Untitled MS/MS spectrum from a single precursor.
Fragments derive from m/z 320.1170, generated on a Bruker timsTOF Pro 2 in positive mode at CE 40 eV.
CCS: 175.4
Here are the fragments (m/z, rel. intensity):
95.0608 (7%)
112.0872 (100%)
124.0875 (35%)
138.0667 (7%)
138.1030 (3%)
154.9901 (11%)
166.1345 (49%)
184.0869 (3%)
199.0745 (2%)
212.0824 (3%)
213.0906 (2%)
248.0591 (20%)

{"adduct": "[M+H]+", "neutral_mass": "319.1088", "precursor_ion": "C16H19ClN3O2+", "fragments": "248.0591 C12H11ClN3O+; 154.9901 C7H4ClO2+; 138.0667 C6H8N3O+; 112.0872 C5H10N3+; 95.0608 C5H7N2+", "formula": "C16H18ClN3O2", "rdbe": "9", "groups": "amide, benzene ring, pyrazole, aryl chloride", "smiles": "Cc1n[nH]c(NC(=O)c2c(Cl)cccc2OCC2CC2)c1C"}
